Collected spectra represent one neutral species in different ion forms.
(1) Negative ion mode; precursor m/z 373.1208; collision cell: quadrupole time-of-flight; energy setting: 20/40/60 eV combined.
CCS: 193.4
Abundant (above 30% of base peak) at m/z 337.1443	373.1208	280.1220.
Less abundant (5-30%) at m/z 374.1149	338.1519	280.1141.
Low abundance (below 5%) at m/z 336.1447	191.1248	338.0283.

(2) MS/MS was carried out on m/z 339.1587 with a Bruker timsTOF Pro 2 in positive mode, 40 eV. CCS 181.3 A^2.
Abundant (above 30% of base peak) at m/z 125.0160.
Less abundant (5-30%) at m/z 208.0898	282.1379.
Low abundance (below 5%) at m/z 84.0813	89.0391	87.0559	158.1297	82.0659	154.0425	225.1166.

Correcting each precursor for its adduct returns 338.1514 from 373.1208 as [M+Cl]-; 338.1514 from 339.1587 as [M+H]+.
Q: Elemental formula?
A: C16H23ClN4O2
Q: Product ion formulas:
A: from the [M+H]+ precursor, 282.1379 C14H21ClN3O+, 208.0898 C12H15ClN+, 125.0160 C7H6Cl+
Q: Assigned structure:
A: NCC(=O)NCC(=O)NC1CCN(Cc2ccc(Cl)cc2)CC1
